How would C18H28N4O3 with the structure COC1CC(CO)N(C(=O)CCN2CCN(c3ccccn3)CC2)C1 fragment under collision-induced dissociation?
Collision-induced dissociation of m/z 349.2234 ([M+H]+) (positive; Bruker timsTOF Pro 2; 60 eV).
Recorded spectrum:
M/Z, RA
147.0927, 100
121.0769, 76
78.0345, 19
119.0615, 13
132.0692, 8
95.0609, 7
82.0658, 7
145.0768, 6
176.1191, 3
105.0459, 3
131.0610, 3
107.0613, 3
CCS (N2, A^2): 188.7
